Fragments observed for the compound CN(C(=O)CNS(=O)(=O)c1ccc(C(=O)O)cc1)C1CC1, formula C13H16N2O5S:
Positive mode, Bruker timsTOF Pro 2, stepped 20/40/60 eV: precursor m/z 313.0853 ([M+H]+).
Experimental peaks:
(72.082,55);(75.024,5);(93.034,11);(98.061,6);(103.019,7);(121.029,100);(139.040,11);(149.035,29);(168.997,6);(184.991,73);(214.018,62);(267.081,3);(295.074,6);(313.087,29)
